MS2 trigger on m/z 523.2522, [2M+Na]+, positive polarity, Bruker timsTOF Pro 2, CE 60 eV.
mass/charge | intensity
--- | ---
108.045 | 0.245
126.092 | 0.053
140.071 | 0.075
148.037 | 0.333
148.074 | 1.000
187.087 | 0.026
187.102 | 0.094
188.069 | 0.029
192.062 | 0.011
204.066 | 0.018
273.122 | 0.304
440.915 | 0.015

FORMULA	C13H18N2O3
RDBE	6
GROUPS	carboxylic acid, amide
SMILES	CC(CN(C(=O)c1cccn1C)C1CC1)C(=O)O
NAME	3-[N-cyclopropyl-1-(1-methyl-1H-pyrrol-2-yl)formamido]-2-methylpropanoic acid
